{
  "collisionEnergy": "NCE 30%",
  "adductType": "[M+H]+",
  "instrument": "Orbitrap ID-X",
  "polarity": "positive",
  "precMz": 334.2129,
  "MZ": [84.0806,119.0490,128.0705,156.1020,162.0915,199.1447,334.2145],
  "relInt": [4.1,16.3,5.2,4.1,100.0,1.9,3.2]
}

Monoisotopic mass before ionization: 333.2052. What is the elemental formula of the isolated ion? C18H28N3O3+. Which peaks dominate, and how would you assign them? 162.0915 C10H12NO+; 156.1020 C8H14NO2+; 128.0705 C6H10NO2+; 119.0490 C8H7O+; 84.0806 C5H10N+. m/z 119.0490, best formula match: C8H7O+. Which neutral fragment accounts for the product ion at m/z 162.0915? C8H16N2O2. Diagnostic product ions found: 84.0806 = tetrahydropyridinium (piperidine type). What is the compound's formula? C18H27N3O3. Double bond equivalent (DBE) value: 7. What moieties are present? amide, secondary amine, carbamate, benzene ring, piperidine. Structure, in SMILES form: CCOC(=O)N1CCC(NCCNC(=O)c2ccccc2C)CC1.
